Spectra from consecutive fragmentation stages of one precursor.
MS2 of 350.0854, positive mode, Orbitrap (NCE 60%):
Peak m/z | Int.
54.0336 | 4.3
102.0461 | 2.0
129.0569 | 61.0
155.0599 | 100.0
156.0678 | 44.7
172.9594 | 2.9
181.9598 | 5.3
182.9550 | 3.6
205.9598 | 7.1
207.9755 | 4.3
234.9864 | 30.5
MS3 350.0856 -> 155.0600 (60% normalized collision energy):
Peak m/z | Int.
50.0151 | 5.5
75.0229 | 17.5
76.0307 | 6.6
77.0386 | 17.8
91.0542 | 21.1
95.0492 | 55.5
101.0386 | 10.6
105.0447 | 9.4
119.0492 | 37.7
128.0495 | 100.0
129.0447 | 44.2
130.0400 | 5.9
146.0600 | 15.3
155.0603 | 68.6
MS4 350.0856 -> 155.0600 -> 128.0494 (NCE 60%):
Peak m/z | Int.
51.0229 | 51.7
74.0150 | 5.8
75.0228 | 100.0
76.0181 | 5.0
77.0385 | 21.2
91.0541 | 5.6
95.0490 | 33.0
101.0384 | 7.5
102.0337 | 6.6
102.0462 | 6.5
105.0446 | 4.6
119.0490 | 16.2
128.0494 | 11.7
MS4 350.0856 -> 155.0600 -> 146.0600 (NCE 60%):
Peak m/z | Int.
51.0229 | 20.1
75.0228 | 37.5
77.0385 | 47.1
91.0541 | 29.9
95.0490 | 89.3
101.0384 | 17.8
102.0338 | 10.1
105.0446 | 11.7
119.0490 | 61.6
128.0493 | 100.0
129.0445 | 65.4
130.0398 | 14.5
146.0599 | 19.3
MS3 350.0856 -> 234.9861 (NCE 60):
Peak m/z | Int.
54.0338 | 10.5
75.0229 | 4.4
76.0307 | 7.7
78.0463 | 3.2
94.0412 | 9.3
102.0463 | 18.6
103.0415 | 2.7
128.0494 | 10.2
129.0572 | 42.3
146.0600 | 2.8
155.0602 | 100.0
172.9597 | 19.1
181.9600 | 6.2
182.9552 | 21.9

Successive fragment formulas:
C16H21BrN3O+ -(C6H14BrNO)-> C10H7N2+ -(CHN)-> C9H6N+
C16H21BrN3O+ -(C6H13NO)-> C10H8BrN2+
Question: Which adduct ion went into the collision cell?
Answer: [M+H]+
Question: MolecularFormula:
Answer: C16H20BrN3O
Question: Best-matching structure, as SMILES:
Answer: CCC1CN(Cc2cnn(-c3ccc(Br)cc3)c2)CC1O
